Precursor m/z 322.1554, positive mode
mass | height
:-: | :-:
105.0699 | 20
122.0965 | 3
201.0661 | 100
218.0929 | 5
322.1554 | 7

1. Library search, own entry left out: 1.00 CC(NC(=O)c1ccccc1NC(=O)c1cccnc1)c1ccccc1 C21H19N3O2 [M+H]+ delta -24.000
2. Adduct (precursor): [M+H]+
3. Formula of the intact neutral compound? C19H19N3O2
4. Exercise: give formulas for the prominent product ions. 218.0929 C11H12N3O2+, 201.0661 C11H9N2O2+, 105.0699 C8H9+
5. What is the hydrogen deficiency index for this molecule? 12
6. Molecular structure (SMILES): CC(NC(=O)CCc1nc2ccccc2c(=O)[nH]1)c1ccccc1
7. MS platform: Orbitrap ID-X
8. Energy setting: NCE 20%
